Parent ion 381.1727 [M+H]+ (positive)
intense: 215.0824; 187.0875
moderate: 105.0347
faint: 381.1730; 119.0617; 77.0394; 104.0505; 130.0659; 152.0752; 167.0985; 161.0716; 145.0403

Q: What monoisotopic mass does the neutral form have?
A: 380.1649
Q: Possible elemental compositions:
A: C21H21FN4O2 (+1.5 ppm), C18H22F2N4O3 (-1.5 ppm), C21H24N4OS (-4.4 ppm), C11H25ClN10OS (+8.5 ppm), C19H29N2O2PS (-8.7 ppm); 97 CHNOPSFCl formulas within 10 ppm
Q: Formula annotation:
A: C21H21FN4O2
Q: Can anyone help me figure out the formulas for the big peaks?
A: 215.0824 C12H11N2O2+
Q: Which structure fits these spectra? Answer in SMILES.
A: CN1CCN(C(=O)CCCc2nnc(-c3ccccc3)o2)c2cc(F)ccc21
Q: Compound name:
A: 1-(7-fluoro-4-methyl-1,2,3,4-tetrahydroquinoxalin-1-yl)-4-(5-phenyl-1,3,4-oxadiazol-2-yl)butan-1-one
Q: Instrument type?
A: Bruker timsTOF Pro 2
Q: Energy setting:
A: stepped 20/40/60 eV
Q: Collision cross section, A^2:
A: 186.1
